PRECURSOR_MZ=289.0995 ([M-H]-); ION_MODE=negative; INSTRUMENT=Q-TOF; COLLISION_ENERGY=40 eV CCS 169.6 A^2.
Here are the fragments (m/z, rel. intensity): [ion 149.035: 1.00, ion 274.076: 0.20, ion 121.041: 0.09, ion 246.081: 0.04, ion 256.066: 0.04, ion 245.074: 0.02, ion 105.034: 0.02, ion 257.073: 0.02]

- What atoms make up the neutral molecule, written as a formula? C15H15FN2O3
- Resolved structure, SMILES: c1(F)cc(C(=O)Nc2ccc(OC)nc2C)ccc1CO
